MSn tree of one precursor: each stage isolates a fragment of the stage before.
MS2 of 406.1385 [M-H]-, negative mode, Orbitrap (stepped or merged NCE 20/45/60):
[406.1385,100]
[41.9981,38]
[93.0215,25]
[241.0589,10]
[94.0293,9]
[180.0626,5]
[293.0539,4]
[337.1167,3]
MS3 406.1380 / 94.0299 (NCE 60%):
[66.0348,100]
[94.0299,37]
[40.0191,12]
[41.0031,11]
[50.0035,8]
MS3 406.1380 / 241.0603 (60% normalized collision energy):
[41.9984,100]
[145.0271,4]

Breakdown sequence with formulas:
C20H19F3N3O3-, minus C15H15F3N2O2 gives C5H4NO-
C20H19F3N3O3-, minus C9H11NO2 gives C11H8F3N2O-
Q: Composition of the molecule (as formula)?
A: C20H20F3N3O3
Q: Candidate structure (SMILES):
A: CC(C)Oc1cncc(C(=O)N2CCNC(=O)C2c2ccc(C(F)(F)F)cc2)c1
